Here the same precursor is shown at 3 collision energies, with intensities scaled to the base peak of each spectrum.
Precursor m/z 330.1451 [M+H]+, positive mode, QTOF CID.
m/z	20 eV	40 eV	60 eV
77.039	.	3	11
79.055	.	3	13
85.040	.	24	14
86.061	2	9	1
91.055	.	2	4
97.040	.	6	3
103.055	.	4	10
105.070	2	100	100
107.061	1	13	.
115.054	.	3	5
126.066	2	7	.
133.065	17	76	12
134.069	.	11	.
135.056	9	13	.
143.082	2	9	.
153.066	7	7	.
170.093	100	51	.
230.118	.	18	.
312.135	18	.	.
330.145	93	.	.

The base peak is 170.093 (C7H12N3O2+) when the collision energy is low and 105.070 (C8H9+) when it is high.
Question: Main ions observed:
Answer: 312.135 C17H18N3O3+, 230.118 C14H16NO2+, 170.093 C7H12N3O2+, 135.056 C7H7N2O+, 133.065 C9H9O+, 107.061 C6H7N2+, 105.070 C8H9+, 103.055 C8H7+
Question: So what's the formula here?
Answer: C17H19N3O4
Question: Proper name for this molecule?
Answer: 2-(1,3-dihydro-2-benzofuran-5-yl)-N-[(3S,4S)-4-(1H-pyrazol-4-yloxy)oxolan-3-yl]acetamide
Question: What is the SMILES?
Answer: O=C(Cc1ccc2c(c1)COC2)NC1COCC1Oc1cn[nH]c1
